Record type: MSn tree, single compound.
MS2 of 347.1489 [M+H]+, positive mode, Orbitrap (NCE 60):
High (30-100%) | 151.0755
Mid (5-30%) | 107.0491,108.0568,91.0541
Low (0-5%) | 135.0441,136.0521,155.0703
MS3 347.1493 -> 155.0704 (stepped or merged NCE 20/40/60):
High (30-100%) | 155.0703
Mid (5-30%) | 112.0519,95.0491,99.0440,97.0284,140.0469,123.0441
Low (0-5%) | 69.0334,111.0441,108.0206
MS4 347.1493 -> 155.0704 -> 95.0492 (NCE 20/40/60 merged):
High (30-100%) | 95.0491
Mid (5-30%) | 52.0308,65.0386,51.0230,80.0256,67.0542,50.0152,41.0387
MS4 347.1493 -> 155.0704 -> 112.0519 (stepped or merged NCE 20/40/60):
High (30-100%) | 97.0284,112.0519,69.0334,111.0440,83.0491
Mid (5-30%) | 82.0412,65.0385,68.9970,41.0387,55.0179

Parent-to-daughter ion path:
C19H23O6+ -(C11H12O3)-> C8H11O3+ -(C2H4O2)-> C6H7O+
C19H23O6+ -(C11H12O3)-> C8H11O3+ -(C2H3O)-> C6H8O2+
{"formula": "C19H22O6", "np_class": "Shikimates and Phenylpropanoids; Flavonoids; Chalcones", "name": "3-(3,4-dimethoxyphenyl)-1-(2-hydroxy-4,6-dimethoxyphenyl)propan-1-one", "smiles": "COc1cc(O)c(C(=O)CCc2ccc(OC)c(OC)c2)c(OC)c1"}
